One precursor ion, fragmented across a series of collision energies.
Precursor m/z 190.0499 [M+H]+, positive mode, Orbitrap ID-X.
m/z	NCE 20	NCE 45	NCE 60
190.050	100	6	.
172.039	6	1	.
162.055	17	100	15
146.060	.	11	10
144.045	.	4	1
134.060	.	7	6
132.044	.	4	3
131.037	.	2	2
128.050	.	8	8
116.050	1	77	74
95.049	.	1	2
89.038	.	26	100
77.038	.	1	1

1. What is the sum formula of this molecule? C10H7NO3
2. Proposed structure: O=C(O)c1ncc2ccccc2c1O
